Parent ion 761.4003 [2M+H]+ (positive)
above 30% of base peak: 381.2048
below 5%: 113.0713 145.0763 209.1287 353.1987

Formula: C20H24N6O2
Precursor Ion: C40H49N12O4+
Smiles: Cn1nncc1CC(=O)NC1CC(Cn2ccnc2-c2ccccc2)CC1O
Instrument: Bruker timsTOF Pro 2
Collision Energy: 20/40/60 eV combined
Ccs: 256.2
